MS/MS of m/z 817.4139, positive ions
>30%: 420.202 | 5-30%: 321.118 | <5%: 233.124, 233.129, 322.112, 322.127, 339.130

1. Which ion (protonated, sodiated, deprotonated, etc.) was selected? [2M+Na]+
2. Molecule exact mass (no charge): 397.2114
3. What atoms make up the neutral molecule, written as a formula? C21H27N5O3
4. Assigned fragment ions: 322.127 C15H17N5NaO2+, 233.129 C13H17N2O2+
5. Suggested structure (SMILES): Cc1nn(C)c(OCC2CCCCO2)c1C(=O)NCc1ccc2cnn(C)c2c1
6. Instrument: Bruker timsTOF Pro 2
7. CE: 60 eV
8. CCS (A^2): 269.4
